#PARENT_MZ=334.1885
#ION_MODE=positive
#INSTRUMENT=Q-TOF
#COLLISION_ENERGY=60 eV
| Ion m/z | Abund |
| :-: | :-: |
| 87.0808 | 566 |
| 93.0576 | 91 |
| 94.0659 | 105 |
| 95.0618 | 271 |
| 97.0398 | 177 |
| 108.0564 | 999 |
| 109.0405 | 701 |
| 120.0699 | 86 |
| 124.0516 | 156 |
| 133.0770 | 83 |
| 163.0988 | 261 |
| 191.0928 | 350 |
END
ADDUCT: [M+H]+
NEUTRAL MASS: 333.1801
CANDIDATE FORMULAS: C11H26F3N5OS (+0.6 ppm), C16H23N5O3 (+3.4 ppm), C10H25F2N5O5 (-3.5 ppm), C16H26ClF2N3 (+8.7 ppm); 23 CHNOPSFCl formulas within 10 ppm
FORMULA: C16H23N5O3
FRAGMENTS: 191.0928 C9H11N4O+, 163.0988 C8H11N4+, 109.0405 C5H5N2O+, 108.0564 C5H6N3+, 97.0398 C4H5N2O+, 95.0618 C5H7N2+, 94.0659 C6H8N+, 87.0808 C5H11O+
RDBE: 8
GROUPS: amide; methoxy; imidazole
SMILES: COC(C(=O)N1CC(C)(c2nnc(-c3cn(C)cn3)o2)C1)C(C)C
